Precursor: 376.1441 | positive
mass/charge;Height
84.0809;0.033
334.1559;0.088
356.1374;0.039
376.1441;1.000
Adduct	[M+Na]+
Formula	C17H21F2N3O3
Fragments	356.1374 C17H20FN3NaO3+, 334.1559 C17H21FN3O3+, 84.0809 C5H10N+
Neutral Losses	FH (hydrogen fluoride) to 356.1374
Diagnostic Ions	84.0809 = tetrahydropyridinium (piperidine type)
Smiles	O=C(NC1CC1)C1CCCN(C(=O)c2cccc(OCC(F)F)n2)C1
Instrument	Orbitrap ID-X
Collision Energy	stepped or merged NCE 20/45/60
